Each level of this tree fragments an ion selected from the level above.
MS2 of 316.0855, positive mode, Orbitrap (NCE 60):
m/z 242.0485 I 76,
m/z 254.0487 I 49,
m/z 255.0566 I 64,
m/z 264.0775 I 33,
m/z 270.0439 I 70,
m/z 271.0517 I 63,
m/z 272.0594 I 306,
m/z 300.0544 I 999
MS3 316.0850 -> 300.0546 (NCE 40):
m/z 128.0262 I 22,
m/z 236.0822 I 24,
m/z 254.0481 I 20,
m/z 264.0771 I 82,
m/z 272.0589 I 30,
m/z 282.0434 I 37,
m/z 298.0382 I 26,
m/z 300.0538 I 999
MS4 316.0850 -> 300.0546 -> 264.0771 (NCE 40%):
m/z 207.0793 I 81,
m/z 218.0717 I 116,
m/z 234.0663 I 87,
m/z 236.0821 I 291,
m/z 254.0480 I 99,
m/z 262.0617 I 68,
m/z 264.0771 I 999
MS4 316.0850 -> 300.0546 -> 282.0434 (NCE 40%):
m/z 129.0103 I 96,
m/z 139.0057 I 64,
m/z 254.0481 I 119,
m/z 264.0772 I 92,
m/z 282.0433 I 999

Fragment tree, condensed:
C16H15ClN3O2+ -(CH4)-> C15H11ClN3O2+ -(ClH)-> C15H10N3O2+
C16H15ClN3O2+ -(CH4)-> C15H11ClN3O2+ -(H2O)-> C15H9ClN3O+
Question: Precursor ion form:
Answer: [M+H]+
Question: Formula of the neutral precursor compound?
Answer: C16H14ClN3O2
Question: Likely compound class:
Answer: Diazanaphthalenes / Benzodiazines
Question: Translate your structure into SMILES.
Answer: COc1cc2ncnc(Nc3cccc(Cl)c3)c2cc1OC
Question: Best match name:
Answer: Tyrphostin
